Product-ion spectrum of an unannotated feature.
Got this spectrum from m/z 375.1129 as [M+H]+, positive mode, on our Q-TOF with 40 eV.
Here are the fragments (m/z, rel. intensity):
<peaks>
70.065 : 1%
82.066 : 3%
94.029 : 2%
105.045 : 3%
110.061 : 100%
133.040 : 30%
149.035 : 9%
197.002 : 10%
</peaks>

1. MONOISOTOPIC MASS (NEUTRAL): 374.1049
2. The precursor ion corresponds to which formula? C17H19N4O4S+
3. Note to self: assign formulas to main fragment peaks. 197.002 C7H5N2O3S+; 133.040 C7H5N2O+; 110.061 C6H8NO+
4. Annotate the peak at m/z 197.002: C7H5N2O3S+
5. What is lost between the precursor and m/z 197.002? C10H14N2O
6. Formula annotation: C17H18N4O4S
7. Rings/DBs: 11
8. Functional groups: sulfonamide, benzene ring, pyridine, pyrrolidine, imidazole
9. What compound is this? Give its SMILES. Cc1ccc(OC2CCN(S(=O)(=O)c3ccc4[nH]c(=O)[nH]c4c3)C2)cn1
